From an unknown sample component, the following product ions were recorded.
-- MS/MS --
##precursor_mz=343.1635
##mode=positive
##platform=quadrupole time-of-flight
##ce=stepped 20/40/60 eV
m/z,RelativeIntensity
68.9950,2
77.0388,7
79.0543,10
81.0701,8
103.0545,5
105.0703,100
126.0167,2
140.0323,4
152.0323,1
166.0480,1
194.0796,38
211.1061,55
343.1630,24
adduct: [M+H]+
formula: C17H21F3N2O2
smiles: Cc1ccc(CC(=O)NCC2CCN(C(=O)C(F)(F)F)CC2)cc1
